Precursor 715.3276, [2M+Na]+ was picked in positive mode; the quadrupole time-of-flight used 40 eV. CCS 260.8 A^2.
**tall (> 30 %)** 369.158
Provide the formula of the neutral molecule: C19H23FN2O3. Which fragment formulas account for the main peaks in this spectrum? 369.158 C19H23FN2NaO3+.
